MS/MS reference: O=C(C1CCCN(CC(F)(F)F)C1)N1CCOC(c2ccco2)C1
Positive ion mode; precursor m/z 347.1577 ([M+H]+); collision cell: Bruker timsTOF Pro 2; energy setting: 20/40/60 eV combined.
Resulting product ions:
110.022 8 C3H3F3N+
112.038 3 C3H5F3N+
126.054 9 C4H7F3N+
138.053 13 C5H7F3N+
154.087 8
166.085 85 C7H11F3N+
194.080 7 C8H11F3NO+
347.159 100 C16H22F3N2O3+
